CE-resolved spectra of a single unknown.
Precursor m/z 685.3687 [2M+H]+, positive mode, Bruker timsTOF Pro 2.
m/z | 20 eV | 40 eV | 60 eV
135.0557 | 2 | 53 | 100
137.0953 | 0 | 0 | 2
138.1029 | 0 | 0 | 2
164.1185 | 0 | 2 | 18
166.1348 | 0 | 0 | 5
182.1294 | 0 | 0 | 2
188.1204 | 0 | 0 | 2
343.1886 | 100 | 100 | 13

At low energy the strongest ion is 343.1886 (C17H23N6O2+), but at high energy 135.0557 (C7H7N2O+) outgrows it.
Interpreted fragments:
343.1886 C17H23N6O2+; 164.1185 C9H14N3+; 135.0557 C7H7N2O+
What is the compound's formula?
C17H22N6O2
Canonical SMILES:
CCn1nccc1N1CCCC(NC(=O)c2ccc(NC)nc2)C1=O
